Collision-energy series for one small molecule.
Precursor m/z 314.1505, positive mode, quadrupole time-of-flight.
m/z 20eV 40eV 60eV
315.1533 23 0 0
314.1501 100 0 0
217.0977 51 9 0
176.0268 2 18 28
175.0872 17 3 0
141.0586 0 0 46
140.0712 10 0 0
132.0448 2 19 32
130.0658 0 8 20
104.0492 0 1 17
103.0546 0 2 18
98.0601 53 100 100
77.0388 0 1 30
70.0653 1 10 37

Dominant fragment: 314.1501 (C17H20N3O3+) at low energy, 98.0601 (C5H8NO+) at high energy.
Ion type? [M+H]+. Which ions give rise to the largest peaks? 217.0977 C12H13N2O2+, 175.0872 C10H11N2O+, 141.0586 C10H7N+, 132.0448 C8H6NO+, 130.0658 C9H8N+, 104.0492 C7H6N+, 103.0546 C8H7+, 98.0601 C5H8NO+. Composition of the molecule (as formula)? C17H19N3O3. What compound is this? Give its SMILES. N#Cc1ccc(OC2CN(C(=O)CC3CCCC(=O)N3)C2)cc1.
